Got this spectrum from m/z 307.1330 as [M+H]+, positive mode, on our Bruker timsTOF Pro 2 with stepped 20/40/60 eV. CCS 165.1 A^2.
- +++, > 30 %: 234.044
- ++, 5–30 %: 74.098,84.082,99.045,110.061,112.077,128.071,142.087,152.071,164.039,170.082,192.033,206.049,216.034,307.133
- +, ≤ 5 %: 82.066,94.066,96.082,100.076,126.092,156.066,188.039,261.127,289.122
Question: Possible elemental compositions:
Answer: C20H18O3 (+0.4 ppm), C18H20F2S (+1.1 ppm), C12H22N2O5S (+2.6 ppm), C11H23N4O2PS (-7.2 ppm); 43 CHNOPSFCl formulas within 10 ppm
Question: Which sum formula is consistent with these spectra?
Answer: C12H22N2O5S
Question: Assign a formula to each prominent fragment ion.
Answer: 234.044 C8H12NO5S+, 216.034 C8H10NO4S+, 206.049 C7H12NO4S+, 152.071 C8H10NO2+, 142.087 C7H12NO2+, 128.071 C6H10NO2+, 84.082 C5H10N+, 74.098 C4H12N+
Question: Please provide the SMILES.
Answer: O=C(O)C1CCCN(C(=O)CS(=O)(=O)N(CC)CC)C1
Question: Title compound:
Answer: 1-[2-(diethylsulfamoyl)acetyl]piperidine-3-carboxylic acid
